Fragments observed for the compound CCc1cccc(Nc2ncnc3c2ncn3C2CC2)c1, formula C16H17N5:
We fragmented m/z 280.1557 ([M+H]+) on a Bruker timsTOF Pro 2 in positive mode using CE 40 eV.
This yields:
210.0779 8 = C11H8N5+, 211.0876 5 = C11H9N5+, 212.0944 6 = C11H10N5+, 223.0896 6, 224.0938 13 = C12H10N5+, 238.1091 100 = C13H12N5+, 240.1248 30 = C13H14N5+, 250.1093 9 = C14H12N5+, 252.1247 4 = C14H14N5+, 264.1247 8 = C15H14N5+, 265.1320 7 = C15H15N5+, 280.1561 20 = C16H18N5+
